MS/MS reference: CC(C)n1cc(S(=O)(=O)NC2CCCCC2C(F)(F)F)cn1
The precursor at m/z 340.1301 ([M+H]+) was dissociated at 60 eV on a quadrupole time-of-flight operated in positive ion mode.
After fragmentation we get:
{67.0289, 11}
{67.0551, 4}
{69.0449, 74}
{77.0200, 3}
{79.9802, 23}
{81.0696, 9}
{83.0252, 16}
{85.0440, 4}
{91.0545, 22}
{95.0292, 5}
{103.0356, 8}
{108.0809, 9}
{109.0452, 31}
{111.0610, 39}
{128.0876, 8}
{130.9916, 100}
{131.0671, 16}
{132.9867, 6}
{148.0182, 23}
{166.0853, 3}
